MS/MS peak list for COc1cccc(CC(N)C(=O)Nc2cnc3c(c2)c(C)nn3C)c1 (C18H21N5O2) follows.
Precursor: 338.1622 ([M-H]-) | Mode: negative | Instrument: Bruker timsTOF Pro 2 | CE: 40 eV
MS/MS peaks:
[106.043, 9]
[106.048, 43]
[120.058, 11]
[121.066, 32]
[146.059, 20]
[161.080, 15]
[174.049, 26]
[186.046, 28]
[216.087, 15]
[225.057, 26]
[263.093, 22]
[321.132, 100]
Collision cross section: 208.0
